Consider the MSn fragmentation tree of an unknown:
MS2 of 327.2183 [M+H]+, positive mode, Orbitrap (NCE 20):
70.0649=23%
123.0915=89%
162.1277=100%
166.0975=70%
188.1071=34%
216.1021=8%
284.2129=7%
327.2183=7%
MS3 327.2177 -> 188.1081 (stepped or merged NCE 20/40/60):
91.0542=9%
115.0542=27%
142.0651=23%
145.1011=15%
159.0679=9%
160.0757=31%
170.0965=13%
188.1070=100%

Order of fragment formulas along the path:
C19H27N4O+ -(C7H13N3)-> C12H14NO+
Question: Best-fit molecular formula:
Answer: C19H26N4O
Question: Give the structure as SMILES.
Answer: C(C)(C)n1ccc(CNC(=O)N2CCc3cc(CC)ccc3C2)n1
